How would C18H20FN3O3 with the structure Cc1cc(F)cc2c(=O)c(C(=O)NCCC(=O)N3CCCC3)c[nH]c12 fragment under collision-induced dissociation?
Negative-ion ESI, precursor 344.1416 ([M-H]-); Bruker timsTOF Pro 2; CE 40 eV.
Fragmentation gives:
<peaks>
176.052 : 660 C10H7FNO-
201.047 : 84 C11H6FN2O-
219.057 : 999 C11H8FN2O2-
344.142 : 40 C18H19FN3O3-
</peaks>
Collision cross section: 179.3
